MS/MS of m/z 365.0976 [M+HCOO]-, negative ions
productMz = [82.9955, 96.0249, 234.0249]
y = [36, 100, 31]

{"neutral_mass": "320.0995", "formula": "C16H17FN2O2S", "precursor_ion": "C17H18FN2O4S-", "fragments": "96.0249 C5H3FN-, 82.9955 C4H3S-", "groups": "amide, pyridine, thiophene, aryl fluoride", "smiles": "c1(C(=O)NC(c2cccs2)C2CCOCC2)cncc(F)c1", "instrument": "Orbitrap ID-X", "collision_energy": "NCE 60"}
